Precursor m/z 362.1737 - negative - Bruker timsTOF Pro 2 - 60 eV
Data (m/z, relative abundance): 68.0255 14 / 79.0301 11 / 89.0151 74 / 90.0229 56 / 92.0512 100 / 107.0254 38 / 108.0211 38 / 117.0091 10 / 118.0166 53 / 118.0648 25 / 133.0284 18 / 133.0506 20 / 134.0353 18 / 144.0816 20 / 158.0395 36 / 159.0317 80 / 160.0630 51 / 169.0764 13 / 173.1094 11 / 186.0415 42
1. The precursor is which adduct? [M-H]-
2. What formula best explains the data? C19H21N7O
3. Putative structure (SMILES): Cc1ccc(C2CCN(C(=O)Nc3ccc(-n4nccn4)nc3)CC2)cn1
4. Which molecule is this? 4-(6-methylpyridin-3-yl)-N-[6-(2H-1,2,3-triazol-2-yl)pyridin-3-yl]piperidine-1-carboxamide
